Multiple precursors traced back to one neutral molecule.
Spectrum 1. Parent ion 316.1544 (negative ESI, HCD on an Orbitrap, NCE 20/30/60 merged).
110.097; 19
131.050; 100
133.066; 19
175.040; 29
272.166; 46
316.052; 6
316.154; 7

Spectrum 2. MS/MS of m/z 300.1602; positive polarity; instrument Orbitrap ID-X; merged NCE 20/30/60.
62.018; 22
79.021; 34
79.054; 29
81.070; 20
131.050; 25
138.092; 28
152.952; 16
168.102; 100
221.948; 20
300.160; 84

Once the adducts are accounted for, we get 317.1617 from 316.1544 as [M-H]-, 317.1635 from 300.1602 as [M+H-H2O]+.
Q: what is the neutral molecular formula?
C18H23NO4
Fragmentation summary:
from the [M+H-H2O]+ precursor, 168.102 C9H14NO2+; 138.092 C8H12NO+; 131.050 C9H7O+; 81.070 C6H9+; 79.054 C6H7+
Which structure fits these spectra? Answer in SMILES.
O=C(O)C(CC(=O)N1CCC2(CCOCC2)C1)c1ccccc1
